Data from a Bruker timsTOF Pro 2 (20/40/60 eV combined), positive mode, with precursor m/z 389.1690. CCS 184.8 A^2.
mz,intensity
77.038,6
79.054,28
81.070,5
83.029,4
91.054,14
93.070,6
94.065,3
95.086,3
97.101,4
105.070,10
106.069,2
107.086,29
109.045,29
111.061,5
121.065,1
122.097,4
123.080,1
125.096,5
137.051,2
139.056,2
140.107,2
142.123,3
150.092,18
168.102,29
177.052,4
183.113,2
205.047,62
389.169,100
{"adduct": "[M+H]+", "formula": "C18H23F3N2O4", "smiles": "C(NC(=O)N1CC2CCC1C(CO)C2)c1c(OC)cccc1OC(F)(F)F"}
